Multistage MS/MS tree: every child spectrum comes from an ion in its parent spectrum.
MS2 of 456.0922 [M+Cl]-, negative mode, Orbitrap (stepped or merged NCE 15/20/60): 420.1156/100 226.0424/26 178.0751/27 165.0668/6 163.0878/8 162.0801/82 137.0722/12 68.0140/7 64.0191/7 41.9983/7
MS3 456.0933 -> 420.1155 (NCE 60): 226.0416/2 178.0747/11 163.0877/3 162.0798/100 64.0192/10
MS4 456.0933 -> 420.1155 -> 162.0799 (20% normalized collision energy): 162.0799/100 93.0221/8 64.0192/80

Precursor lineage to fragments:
C20H24Cl2N3O3S- -(ClH)-> C20H23ClN3O3S-
Question: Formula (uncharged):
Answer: C20H24ClN3O3S
Question: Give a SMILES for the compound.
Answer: O=C(c1cc(S(=O)(=O)N2CCCC2Cc2ccccc2Cl)c[nH]1)N1CCCC1
